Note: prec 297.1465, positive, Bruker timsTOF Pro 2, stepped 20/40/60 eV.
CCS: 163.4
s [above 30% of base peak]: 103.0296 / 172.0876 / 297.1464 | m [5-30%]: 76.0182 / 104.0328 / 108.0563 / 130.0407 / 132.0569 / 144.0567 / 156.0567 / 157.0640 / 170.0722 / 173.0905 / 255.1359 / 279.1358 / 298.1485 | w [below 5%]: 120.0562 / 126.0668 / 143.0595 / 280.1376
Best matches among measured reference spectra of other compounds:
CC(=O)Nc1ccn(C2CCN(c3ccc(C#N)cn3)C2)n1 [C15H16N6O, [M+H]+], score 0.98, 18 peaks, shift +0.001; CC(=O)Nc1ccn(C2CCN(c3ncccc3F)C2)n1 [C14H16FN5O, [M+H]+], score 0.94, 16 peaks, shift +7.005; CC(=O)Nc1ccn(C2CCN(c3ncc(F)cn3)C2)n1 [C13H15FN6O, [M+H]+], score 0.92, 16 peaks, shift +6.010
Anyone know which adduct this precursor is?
[M+H]+
Monoisotopic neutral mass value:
296.1386
Which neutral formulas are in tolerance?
C13H25ClO5 (+0.6 ppm), C7H18ClFN10 (+1.3 ppm), C15H16N6O (+2.2 ppm), C17H22F2S (-6.1 ppm); 31 CHNOPSFCl formulas within 10 ppm
What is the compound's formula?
C15H16N6O
What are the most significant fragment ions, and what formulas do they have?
279.1358 C15H15N6+, 255.1359 C13H15N6+, 172.0876 C10H10N3+, 170.0722 C10H8N3+, 144.0567 C8H6N3+, 130.0407 C7H4N3+, 108.0563 C5H6N3+, 103.0296 C6H3N2+
List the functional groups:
amide; nitrile; pyridine; pyrrolidine; pyrazole
Annotation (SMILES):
N1(c2cccc(C#N)n2)CCC(n2ccc(NC(C)=O)n2)C1
